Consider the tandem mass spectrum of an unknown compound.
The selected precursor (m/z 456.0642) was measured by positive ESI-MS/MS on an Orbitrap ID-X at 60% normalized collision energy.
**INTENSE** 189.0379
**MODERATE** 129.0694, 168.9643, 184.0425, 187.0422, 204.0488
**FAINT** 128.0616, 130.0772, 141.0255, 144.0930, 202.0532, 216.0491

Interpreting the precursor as [M+H]+ gives M = 456.0642 - 1.0073, i.e. 455.0569 Da.
The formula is C18H17BrF3N5O (+0.1 ppm, RDBE 11).
Fragment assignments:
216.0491 C7H5F3N5+, loss of C11H13BrO
204.0488 C6H5F3N5+, loss of C12H13BrO
189.0379 C6H4F3N4+, loss of C12H14BrNO
184.0425 C6H4F2N5+, loss of C12H14BrFO
168.9643 C7H6Br+, loss of C11H12F3N5O
129.0694 C10H9+, loss of C8H9BrF3N5O
Putative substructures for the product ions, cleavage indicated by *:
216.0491 *CNc1ccc2nnc(C(F)(F)F)n2n1
204.0488 *Nc1ccc2nnc(C(F)(F)F)n2n1
189.0379 *c1ccc2nnc(C(F)(F)F)n2n1
It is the C18H17BrF3N5O compound drawn as FC(F)(F)c1nnc2ccc(NCC3(c4cccc(Br)c4)CCOCC3)nn12.
